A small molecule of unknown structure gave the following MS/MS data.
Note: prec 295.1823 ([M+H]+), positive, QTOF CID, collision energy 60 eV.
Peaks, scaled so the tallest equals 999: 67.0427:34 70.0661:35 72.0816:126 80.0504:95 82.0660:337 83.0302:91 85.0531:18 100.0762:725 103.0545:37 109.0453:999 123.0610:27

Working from [M+H]+: M = 295.1823 - 1.0073 = 294.1750 Da.
13 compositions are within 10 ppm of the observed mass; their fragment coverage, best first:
C16H23FN2O2 +2.3 ppm, 100%
C16H26N2OS -5.3 ppm, 96%
C11H26N4O3S +8.4 ppm, 91%
C16H23FN2O2 was retained as the molecular formula: +2.3 ppm, RDBE 6, best fragment agreement.
Consistent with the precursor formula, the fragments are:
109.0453 C7H6F+, loss of C9H18N2O2; fluorobenzyl
103.0545 C8H7+, loss of C8H17FN2O2
100.0762 C5H10NO+, loss of C11H14FNO
82.0660 C5H8N+, loss of C11H16FNO2
72.0816 C4H10N+, loss of C12H14FNO2
70.0661 C4H8N+, loss of C12H16FNO2
67.0427 C4H5N+, loss of C12H19FNO2
Interpreted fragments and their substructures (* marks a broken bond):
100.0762 *C1NCCOC1C
72.0816 *NCC(*)(C)C
70.0661 *NCC(*)(C)C
In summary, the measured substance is CC1OCCNC1C(=O)NCC(C)(C)c1ccccc1F, of composition C16H23FN2O2.
